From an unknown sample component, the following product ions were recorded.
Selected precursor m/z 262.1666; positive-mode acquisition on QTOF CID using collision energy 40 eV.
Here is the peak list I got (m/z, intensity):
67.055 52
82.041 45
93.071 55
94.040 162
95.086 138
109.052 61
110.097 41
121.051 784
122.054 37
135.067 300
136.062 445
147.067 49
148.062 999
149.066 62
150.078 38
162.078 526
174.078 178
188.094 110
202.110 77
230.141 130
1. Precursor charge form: [M+H]+
2. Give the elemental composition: C13H19N5O
3. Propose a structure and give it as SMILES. COCC1CCCN(c2nccn3cnnc23)CC1
4. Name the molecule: 4-(methoxymethyl)-1-{[1,2,4]triazolo[4,3-a]pyrazin-8-yl}azepane
